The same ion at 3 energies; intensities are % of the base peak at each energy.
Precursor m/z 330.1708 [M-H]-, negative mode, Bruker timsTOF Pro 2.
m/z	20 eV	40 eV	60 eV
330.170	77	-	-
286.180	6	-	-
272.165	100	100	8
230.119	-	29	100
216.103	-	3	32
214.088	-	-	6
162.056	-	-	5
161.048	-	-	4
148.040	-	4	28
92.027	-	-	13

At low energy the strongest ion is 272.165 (C17H22NO2-), but at high energy 230.119 (C14H16NO2-) outgrows it.
Which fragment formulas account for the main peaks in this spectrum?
272.165 C17H22NO2-, 230.119 C14H16NO2-, 216.103 C13H14NO2-, 148.040 C8H6NO2-, 92.027 C6H4O-
Molecular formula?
C19H25NO4
Which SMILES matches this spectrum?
C1CN(C(=O)c2cccc(OCC(=O)O)c2)C(CC=C)C(C)(C)C1
